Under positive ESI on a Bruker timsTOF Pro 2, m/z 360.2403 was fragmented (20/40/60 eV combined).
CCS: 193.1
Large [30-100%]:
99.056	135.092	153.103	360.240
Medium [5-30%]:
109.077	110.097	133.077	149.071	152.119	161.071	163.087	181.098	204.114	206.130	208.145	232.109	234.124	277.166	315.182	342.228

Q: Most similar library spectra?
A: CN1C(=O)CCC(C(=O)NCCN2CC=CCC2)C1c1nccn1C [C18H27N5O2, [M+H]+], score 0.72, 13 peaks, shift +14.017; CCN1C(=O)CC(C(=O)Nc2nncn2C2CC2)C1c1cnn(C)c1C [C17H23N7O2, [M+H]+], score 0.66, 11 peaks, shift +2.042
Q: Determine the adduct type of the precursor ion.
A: [M+H]+
Q: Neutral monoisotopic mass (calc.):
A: 359.2321
Q: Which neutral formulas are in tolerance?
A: C19H29N5O2 (+2.5 ppm), C14H29F4N5O (+6.1 ppm), C16H33N5O2S (-6.9 ppm), C24H29N3 (-8.7 ppm), C17H28F3N5 (+9.3 ppm); 18 CHNOPSFCl formulas within 10 ppm
Q: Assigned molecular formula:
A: C19H29N5O2
Q: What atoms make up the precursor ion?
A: C19H30N5O2+
Q: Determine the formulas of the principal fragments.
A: 234.124 C12H16N3O2+, 232.109 C12H14N3O2+, 204.114 C11H14N3O+, 161.071 C9H9N2O+, 153.103 C8H13N2O+, 135.092 C8H11N2+, 110.097 C7H12N+, 99.056 C4H7N2O+
Q: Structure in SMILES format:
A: CCN1C(=O)CC(C(=O)NCCN2CC=CCC2)C1c1cnn(C)c1C
